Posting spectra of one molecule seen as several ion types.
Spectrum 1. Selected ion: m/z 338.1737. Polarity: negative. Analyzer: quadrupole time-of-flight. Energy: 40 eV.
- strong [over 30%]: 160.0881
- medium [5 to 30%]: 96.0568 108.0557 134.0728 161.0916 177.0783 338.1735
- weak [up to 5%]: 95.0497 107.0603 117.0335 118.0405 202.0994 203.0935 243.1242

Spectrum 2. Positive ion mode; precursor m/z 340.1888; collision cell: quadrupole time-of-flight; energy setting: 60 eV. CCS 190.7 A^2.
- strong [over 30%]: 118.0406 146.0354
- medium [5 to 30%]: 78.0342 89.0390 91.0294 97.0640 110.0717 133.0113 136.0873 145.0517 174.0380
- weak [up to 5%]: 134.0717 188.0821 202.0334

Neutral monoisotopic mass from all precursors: 339.1810 from 338.1737 as [M-H]-; 339.1815 from 340.1888 as [M+H]+.
{"formula": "C17H21N7O", "fragments": "from the [M-H]- precursor, 177.0783 C8H9N4O-; 160.0881 C9H10N3-; 134.0728 C7H8N3-; 108.0557 C5H6N3-; 96.0568 C4H6N3-", "smiles": "Cc1nnc2n1CC(NC(=O)c1cnc3c(cnn3C(C)C)c1)CC2"}
